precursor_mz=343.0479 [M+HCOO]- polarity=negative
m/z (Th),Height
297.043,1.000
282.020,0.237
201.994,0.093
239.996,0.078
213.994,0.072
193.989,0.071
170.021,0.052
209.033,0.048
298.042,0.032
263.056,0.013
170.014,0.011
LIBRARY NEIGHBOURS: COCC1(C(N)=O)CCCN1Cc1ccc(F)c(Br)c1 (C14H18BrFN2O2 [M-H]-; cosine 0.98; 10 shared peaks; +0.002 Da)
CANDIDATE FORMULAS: C14H15FO2S2 (-0.2 ppm), C12H9F3N4S (-1.0 ppm), C8H15ClN4O4S (-1.9 ppm), C13H11FO7 (+2.7 ppm), C9H16ClF4O2P (-5.2 ppm); 59 CHNOPSFCl formulas within 10 ppm
FORMULA: C12H9F3N4S
PRECURSOR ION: C13H10F3N4O2S-
FRAGMENTS: 297.043 C12H8F3N4S-; 213.994 C9H3F3NS-; 201.994 C8H3F3NS-; 193.989 C9H2F2NS-; 170.021 C8H3F3N-
SMILES: Cn1cnnc1CSc1ccc(C#N)c(C(F)(F)F)c1
INSTRUMENT: Bruker timsTOF Pro 2
COLLISION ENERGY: stepped 20/40/60 eV
CCS: 172.6
